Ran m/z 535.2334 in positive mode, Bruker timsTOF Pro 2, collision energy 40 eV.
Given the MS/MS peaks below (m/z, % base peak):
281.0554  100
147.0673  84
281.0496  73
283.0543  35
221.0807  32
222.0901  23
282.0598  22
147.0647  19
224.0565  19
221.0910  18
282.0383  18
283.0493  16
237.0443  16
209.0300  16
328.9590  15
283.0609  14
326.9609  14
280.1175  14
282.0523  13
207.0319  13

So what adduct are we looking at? [2M+Na]+
Elemental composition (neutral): C15H16N2O2
Proposed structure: CCC(=O)NCc1ccc(Oc2ccccc2)nc1
